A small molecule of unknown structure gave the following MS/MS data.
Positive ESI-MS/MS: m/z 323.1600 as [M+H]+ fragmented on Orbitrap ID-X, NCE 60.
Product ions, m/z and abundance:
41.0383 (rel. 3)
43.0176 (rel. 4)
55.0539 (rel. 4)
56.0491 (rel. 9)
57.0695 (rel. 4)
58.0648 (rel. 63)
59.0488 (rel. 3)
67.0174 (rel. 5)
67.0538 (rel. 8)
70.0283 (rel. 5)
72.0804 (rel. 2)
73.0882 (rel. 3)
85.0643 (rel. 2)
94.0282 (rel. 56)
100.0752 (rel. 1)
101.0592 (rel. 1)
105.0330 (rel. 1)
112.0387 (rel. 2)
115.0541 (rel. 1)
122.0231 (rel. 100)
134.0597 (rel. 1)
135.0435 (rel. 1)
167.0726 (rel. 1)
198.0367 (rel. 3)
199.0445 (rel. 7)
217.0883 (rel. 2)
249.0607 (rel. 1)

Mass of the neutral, [M+H]+ basis: 323.1600 - 1.0073 = 322.1527 Da
Mass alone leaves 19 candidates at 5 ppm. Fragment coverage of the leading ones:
C16H22N2O5 -0.5 ppm, 95%
C11H23ClN6O3 +2.2 ppm, 75%
C10H23N6O4P +2.7 ppm, 94%
C17H23FN2OS +3.8 ppm, 63%
C17H18N6O -4.6 ppm, 61%
best_formula=C16H22N2O5 ppm_error=-0.5 rdbe=7
Assign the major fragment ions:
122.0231 C6H4NO2+, loss of C10H19NO3
94.0282 C5H4NO+, loss of C11H19NO4
70.0283 C3H4NO+, loss of C13H19NO4
67.0538 C5H7+, loss of C11H16N2O5
67.0174 C4H3O+, loss of C12H20N2O4
58.0648 C3H8N+, loss of C13H15NO5
56.0491 C3H6N+, loss of C13H17NO5
Portions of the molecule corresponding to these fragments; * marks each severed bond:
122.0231 *Oc1cc(C(*)=O)ccn1
94.0282 *Oc1cc(*)ccn1
70.0283 *CCNC(*)=O
67.0174 *CCCC(*)=O
Everything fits O=C(CCCNC(=O)c1ccnc(OC2CCOCC2)c1)OC, a C16H22N2O5 molecule.
